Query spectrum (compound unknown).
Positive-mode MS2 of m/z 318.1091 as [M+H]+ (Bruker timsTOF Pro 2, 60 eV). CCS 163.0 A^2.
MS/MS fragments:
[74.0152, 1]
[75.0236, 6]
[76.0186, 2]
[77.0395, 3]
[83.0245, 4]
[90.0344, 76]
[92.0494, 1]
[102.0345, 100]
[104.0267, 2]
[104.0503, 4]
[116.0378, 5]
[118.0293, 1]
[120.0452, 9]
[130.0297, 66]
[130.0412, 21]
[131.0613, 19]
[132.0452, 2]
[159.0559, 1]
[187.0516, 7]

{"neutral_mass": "317.1012", "fragments": "131.0613 C8H7N2+; 130.0297 C8H4NO+; 120.0452 C7H6NO+; 102.0345 C7H4N+; 90.0344 C6H4N+", "diagnostic_ions": "77.0395 = phenyl", "formula": "C15H15N3O5", "rdbe": "10", "smiles": "Cc1noc(-c2ccccc2C(=O)N2CCOC(C(=O)O)C2)n1"}
